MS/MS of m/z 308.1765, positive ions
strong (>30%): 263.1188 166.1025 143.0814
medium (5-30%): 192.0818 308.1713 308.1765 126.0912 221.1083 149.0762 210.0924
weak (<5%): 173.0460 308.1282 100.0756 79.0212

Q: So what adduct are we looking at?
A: [M+H]+
Q: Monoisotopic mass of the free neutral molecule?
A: 307.1696
Q: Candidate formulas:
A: C16H22FN3O2 (-1.2 ppm), C17H26NO2P (-2.9 ppm), C9H19F2N9O (+3.8 ppm), C13H23F2N3O3 (-5.0 ppm); 10 CHNOPSFCl formulas within 5 ppm
Q: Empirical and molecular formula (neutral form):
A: C16H22FN3O2
Q: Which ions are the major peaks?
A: 263.1188 C14H16FN2O2+; 192.0818 C11H11FNO+; 166.1025 C10H13FN+; 143.0814 C6H11N2O2+; 126.0912 C7H12NO+
Q: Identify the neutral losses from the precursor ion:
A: C2H7N (dimethylamine or ethylamine) to 263.1188
Q: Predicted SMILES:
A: CN(C)C(=O)CCNC(=O)N1CCCC1c1cccc(F)c1
Q: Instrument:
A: Orbitrap ID-X
Q: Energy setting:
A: NCE 20
